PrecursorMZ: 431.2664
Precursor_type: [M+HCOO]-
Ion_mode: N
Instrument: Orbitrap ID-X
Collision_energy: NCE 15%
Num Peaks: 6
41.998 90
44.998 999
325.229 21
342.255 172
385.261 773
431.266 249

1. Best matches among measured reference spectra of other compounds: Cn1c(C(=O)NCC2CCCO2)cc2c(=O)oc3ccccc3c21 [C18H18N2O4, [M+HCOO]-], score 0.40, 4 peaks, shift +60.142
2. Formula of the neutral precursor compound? C22H34N4O2
3. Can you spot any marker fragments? 41.998 = cyanate
4. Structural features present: amide; tertiary amine; urea; benzene ring; piperidine
5. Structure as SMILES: C1CN(C2CCC(NC(=O)C(Cc3ccccc3)NC(N)=O)CC2)CCC1C
